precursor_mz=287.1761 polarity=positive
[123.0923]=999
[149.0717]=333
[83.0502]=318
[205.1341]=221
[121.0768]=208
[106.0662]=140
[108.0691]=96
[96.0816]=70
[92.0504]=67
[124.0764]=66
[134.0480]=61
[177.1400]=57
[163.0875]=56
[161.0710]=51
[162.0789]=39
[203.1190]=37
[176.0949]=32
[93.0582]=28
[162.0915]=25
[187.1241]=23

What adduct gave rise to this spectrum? [M+H]+. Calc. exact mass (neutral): 286.1681. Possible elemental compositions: C17H22N2O2 (+2.4 ppm), C7H23FN8OS (-4.0 ppm), C16H27ClO2 (-4.0 ppm), C14H26ClF3 (+4.6 ppm), C14H26N2O2S (-9.3 ppm); 16 CHNOPSFCl formulas within 10 ppm. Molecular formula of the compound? C17H22N2O2. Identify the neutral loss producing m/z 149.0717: C9H14O. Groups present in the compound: amide; benzene ring. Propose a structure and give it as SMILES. CC1CC1C(=O)Nc1cccc(N(C)C(=O)C2CC2C)c1. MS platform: Bruker timsTOF Pro 2. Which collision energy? 40 eV. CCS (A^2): 174.6.
